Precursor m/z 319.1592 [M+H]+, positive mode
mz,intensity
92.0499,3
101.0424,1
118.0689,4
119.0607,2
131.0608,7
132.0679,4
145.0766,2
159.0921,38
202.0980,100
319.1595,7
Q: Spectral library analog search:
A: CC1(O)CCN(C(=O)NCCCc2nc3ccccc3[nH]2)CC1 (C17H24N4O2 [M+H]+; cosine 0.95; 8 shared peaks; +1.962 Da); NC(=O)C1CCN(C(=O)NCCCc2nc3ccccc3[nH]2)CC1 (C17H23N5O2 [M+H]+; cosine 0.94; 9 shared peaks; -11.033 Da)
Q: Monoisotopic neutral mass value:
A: 318.1514
Q: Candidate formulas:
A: C16H28ClO2P (+1.2 ppm), C16H22N4OS (+1.5 ppm), C15H24ClFN2O2 (+2.8 ppm), C15H27ClN2OS (-4.2 ppm), C13H26N4OS2 (-9.1 ppm); 33 CHNOPSFCl formulas within 10 ppm
Q: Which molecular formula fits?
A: C16H22N4OS
Q: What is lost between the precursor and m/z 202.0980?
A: C5H11NS
Q: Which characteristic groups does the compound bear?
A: urea; thioether; benzene ring; imidazole
Q: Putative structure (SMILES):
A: O=C(NCCCc1nc2ccccc2[nH]1)N1CCCSCC1
Q: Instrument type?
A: Bruker timsTOF Pro 2
Q: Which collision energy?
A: 20/40/60 eV combined
Q: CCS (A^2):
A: 178.1
